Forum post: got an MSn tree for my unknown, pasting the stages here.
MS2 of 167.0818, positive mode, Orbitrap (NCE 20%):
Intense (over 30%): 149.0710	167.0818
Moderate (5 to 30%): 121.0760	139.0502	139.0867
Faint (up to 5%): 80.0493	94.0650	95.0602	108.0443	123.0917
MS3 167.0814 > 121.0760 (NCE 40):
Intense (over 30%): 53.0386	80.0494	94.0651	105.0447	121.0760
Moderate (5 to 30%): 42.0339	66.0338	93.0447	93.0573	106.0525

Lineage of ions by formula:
C8H11N2O2+ -(CH2O2)-> C7H9N2+
Adduct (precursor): [M+H]+
Identify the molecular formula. C8H10N2O2
Proposed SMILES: Cn1cc(C(=O)O)c(C2CC2)n1
